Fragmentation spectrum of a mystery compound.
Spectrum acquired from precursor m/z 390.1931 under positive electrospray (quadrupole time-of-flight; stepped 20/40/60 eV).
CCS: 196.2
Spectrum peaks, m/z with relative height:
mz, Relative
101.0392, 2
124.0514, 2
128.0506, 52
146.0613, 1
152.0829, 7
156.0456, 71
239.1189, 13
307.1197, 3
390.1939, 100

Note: [M+H]+ assumed; M = 390.1931 - 1.0073 = 389.1858 Da.
Elemental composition C22H23N5O2 (+1.7 ppm, RDBE 14), picked from 77 formulas within 10 ppm.
Interpreting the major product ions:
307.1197 C17H15N4O2+, loss of C5H9N
239.1189 C15H15N2O+, loss of C7H9N3O
156.0456 C10H6NO+, loss of C12H18N4O
152.0829 C7H10N3O+, loss of C15H14N2O
128.0506 C9H6N+, loss of C13H18N4O2
Annotation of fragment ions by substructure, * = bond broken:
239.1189 *C1CCCN(C(=O)c2cncc3ccccc23)C1
156.0456 *C(=O)c1cncc2ccccc12
152.0829 *n1ncc(N2CCC2)cc1=O
128.0506 *c1cncc2ccccc12
Result: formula C22H23N5O2, SMILES O=C(c1cncc2ccccc12)N1CCCC(n2ncc(N3CCC3)cc2=O)C1
